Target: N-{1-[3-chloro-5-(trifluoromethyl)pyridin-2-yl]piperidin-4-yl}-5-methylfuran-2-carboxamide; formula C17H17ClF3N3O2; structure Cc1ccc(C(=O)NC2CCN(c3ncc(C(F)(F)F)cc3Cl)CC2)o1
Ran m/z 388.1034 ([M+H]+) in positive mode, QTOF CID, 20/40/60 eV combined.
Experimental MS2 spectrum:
strong (>30%): 209.009 263.057 388.104
medium (5-30%): 109.029 179.983 235.025
weak (<5%): 146.022 368.098
